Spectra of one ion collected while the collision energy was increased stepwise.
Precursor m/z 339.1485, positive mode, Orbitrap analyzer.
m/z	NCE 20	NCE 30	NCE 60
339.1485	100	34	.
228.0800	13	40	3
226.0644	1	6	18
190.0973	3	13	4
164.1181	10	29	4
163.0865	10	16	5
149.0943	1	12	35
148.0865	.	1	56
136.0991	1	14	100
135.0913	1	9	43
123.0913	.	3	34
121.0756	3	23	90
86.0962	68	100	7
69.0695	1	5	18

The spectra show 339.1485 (C15H23N4O3S+) as the strongest signal at low energy, with 136.0991 (C8H12N2+) taking its place at high energy.
Which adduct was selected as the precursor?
[M+H]+
Give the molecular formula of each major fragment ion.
228.0800 C9H14N3O2S+; 226.0644 C9H12N3O2S+; 190.0973 C10H12N3O+; 164.1181 C9H14N3+; 163.0865 C9H11N2O+; 149.0943 C8H11N3+; 148.0865 C8H10N3+; 136.0991 C8H12N2+
What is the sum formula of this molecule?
C15H22N4O3S
Predicted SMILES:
Cc1cc2c(cc1NC(=O)NC1CCCC1)N(C)S(=O)(=O)N2C
